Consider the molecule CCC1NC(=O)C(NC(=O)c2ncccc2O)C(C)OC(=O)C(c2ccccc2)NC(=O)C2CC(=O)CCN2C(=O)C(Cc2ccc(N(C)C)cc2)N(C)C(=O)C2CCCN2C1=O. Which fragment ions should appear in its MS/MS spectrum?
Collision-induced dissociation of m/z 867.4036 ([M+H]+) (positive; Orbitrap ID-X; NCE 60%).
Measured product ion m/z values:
56.049	2
70.065	12	C4H8N+
89.038	3
91.054	9	C7H7+
98.060	6
106.065	13
112.039	6
118.065	11	C8H8N+
119.073	3	C8H9N+
122.024	3	C6H4NO2+
133.088	3	C9H11N+
134.096	100	C9H12N+
140.034	10
148.112	4
149.071	2
177.066	68
177.139	3
195.076	5
205.061	45
231.112	2
